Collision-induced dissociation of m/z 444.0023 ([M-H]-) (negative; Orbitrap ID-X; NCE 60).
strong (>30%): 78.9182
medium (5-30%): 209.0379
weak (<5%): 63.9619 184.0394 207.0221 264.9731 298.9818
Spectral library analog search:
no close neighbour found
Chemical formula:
C19H16BrN3O3S
Give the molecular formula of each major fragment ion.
78.9182 Br-
Can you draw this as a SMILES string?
CCS(=O)(=O)c1ccc(-c2ccc(NC(=O)c3ccccc3Br)cc2)nn1
